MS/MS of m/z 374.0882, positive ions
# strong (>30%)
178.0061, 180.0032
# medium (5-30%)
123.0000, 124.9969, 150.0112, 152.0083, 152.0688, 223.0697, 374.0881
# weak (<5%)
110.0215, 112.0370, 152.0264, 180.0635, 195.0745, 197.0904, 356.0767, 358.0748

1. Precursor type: [M+H]+
2. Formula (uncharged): C16H15ClF3N3O2
3. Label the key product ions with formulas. 356.0767 C16H14ClF3N3O+, 152.0688 C6H9F3N+
4. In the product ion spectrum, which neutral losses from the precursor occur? H2O (water) to 356.0767
5. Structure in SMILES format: O=C(NC1CCCN(CC(F)(F)F)C1=O)c1cc2cc(Cl)ccc2[nH]1
6. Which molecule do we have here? 5-chloro-N-[2-oxo-1-(2,2,2-trifluoroethyl)piperidin-3-yl]-1H-indole-2-carboxamide
7. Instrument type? Bruker timsTOF Pro 2
8. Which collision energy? stepped 20/40/60 eV
9. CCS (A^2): 184.3
